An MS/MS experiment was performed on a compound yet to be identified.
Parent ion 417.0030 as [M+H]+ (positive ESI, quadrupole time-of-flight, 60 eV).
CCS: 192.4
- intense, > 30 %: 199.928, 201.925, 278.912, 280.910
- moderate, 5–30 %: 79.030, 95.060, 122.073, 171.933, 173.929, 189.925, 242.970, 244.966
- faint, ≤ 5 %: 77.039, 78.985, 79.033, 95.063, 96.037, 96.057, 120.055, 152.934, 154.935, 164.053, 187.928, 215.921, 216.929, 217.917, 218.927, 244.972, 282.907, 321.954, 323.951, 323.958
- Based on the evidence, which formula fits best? C14H14BrFN4O3S
- What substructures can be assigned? amide, aniline nitrogen, benzene ring, aryl fluoride, aryl bromide
- Candidate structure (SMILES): CS(=O)(=O)c1cc(Br)cc(C(=O)NCCNc2cnccn2)c1F
